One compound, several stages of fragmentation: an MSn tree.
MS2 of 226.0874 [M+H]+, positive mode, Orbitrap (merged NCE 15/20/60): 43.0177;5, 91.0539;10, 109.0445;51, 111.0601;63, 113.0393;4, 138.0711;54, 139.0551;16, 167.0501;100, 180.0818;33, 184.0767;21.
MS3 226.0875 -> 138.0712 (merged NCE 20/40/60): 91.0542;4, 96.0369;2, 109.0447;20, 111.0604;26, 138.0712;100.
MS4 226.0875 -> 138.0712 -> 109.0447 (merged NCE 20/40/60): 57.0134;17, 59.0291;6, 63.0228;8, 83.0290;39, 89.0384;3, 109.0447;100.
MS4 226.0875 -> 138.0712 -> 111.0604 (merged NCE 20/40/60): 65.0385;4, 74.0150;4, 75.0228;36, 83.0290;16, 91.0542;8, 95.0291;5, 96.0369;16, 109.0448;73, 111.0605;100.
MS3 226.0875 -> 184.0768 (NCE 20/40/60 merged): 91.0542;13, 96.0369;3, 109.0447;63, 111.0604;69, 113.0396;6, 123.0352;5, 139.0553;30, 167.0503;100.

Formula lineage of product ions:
C11H13FNO3+ -(C3H4O3)-> C8H9FN+ -(CH3N)-> C7H6F+
C11H13FNO3+ -(C3H4O3)-> C8H9FN+ -(CHN)-> C7H8F+
C11H13FNO3+ -(C2H2O)-> C9H11FNO2+
- What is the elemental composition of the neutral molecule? C11H12FNO3
- Proposed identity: 2-acetamido-2-(4-fluoro-3-methylphenyl)acetic acid
- Report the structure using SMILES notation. CC(=O)NC(C(=O)O)c1ccc(F)c(C)c1
